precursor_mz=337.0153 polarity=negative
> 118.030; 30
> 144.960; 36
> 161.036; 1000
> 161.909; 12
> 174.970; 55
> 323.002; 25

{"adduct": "[M-H]-", "formula": "C15H12Cl2N2O3", "precursor_ion": "C15H11Cl2N2O3-", "smiles": "COc1cc(Cl)c(Cl)cc1C(=O)Nc1cccc(C(N)=O)c1", "name": "N-(3-carbamoylphenyl)-4,5-dichloro-2-methoxybenzamide", "instrument": "Bruker timsTOF Pro 2", "collision_energy": "40 eV", "ccs": "177.7"}
